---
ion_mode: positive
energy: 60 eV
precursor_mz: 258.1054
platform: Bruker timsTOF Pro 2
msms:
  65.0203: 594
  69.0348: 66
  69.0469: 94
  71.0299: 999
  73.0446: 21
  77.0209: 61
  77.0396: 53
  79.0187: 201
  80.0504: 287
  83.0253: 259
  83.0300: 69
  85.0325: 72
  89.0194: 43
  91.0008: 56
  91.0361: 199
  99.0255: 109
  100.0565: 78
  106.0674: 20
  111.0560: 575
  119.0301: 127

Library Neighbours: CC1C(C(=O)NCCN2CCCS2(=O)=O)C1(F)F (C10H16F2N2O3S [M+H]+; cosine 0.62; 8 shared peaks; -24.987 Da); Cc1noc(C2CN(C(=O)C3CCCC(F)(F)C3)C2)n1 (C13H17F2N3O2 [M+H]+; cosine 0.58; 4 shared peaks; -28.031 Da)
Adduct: [M+H]+
Formula: C11H13F2N3O2
Fragments: 119.0301 C5H5F2O+, 100.0565 C5H7FN+, 91.0361 C4H5F2+, 85.0325 C4H4FN+, 77.0209 C3H3F2+, 71.0299 C4H4F+, 69.0348 C4H5O+, 65.0203 C2H3F2+
Smiles: Cc1noc(C2CN(C(=O)C3C(C)C3(F)F)C2)n1
